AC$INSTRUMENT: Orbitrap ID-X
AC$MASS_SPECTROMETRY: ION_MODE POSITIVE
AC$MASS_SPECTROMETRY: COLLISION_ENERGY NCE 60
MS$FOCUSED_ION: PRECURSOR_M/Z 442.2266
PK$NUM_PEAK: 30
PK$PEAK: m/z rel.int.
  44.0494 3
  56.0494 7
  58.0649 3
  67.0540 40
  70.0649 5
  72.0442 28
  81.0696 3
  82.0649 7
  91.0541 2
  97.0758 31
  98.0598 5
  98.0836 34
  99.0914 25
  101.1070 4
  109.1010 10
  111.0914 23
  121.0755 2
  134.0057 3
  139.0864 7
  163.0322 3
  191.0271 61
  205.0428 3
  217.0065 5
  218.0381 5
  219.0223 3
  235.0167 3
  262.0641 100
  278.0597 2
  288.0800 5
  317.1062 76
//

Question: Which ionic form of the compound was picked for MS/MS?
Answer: [M+H]+
Question: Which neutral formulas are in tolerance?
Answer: C21H33FN3O4P (+0.1 ppm), C23H31N5O2S (-1.2 ppm), C15H33ClFN9OS (-1.8 ppm), C14H31F4N5O6 (-3.9 ppm), C21H30F3N5S (+4.4 ppm); 54 CHNOPSFCl formulas within 5 ppm
Question: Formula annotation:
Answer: C23H31N5O2S
Question: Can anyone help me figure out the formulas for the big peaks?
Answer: 317.1062 C15H17N4O2S+, 262.0641 C12H12N3O2S+, 191.0271 C9H7N2OS+
Question: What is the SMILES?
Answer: CN1CCN(C(=O)c2cc(-c3cccs3)n(CC(=O)NCCC3=CCCCC3)n2)CC1
